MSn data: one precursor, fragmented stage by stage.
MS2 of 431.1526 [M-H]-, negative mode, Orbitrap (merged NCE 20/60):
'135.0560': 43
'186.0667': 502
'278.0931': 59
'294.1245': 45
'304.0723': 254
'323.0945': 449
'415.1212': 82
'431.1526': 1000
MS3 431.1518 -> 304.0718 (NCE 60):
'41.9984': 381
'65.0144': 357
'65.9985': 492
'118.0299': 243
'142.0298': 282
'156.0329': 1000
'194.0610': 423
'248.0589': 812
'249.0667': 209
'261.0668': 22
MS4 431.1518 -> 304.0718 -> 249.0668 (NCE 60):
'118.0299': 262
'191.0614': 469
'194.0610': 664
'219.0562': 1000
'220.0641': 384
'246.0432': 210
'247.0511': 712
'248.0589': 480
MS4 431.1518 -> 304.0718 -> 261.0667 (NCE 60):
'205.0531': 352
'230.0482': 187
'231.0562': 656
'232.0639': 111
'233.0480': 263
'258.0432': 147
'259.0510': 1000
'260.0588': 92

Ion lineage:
C24H20FN4O3- -(C7H10FN)-> C17H10N3O3- -(C2HNO)-> C15H9N2O2-
C24H20FN4O3- -(C7H10FN)-> C17H10N3O3- -(CHNO)-> C16H9N2O2-
Which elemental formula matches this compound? C24H21FN4O3
Annotated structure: COc1ccc(C2C3=C(CCCC3=O)Nc3c(C(=O)Nc4ccc(F)cc4)cnn32)cc1
Proper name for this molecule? N-(4-FLUOROPHENYL)-9-(4-METHOXYPHENYL)-8-OXO-4H,5H,6H,7H,8H,9H-PYRAZOLO[3,2-B]QUINAZOLINE-3-CARBOXAMIDE
